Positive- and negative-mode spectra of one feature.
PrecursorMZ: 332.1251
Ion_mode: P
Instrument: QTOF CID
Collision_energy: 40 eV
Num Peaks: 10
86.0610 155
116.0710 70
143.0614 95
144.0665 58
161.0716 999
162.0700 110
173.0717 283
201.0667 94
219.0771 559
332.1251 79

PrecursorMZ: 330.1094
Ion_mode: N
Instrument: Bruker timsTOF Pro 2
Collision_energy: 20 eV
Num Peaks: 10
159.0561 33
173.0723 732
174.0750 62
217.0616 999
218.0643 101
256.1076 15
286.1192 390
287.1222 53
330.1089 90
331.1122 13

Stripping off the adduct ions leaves 331.1178 from 332.1251 as [M+H]+; 331.1167 from 330.1094 as [M-H]-.
formula: C16H17N3O5
fragments: from the [M-H]- precursor, 286.1192 C15H16N3O3-, 173.0723 C10H9N2O-, 159.0561 C9H7N2O-
smiles: Cc1cccc2c(=O)n(CC(=O)N3CCOCC3C(=O)O)cnc12
name: 4-[2-(8-methyl-4-oxo-3,4-dihydroquinazolin-3-yl)acetyl]morpholine-3-carboxylic acid
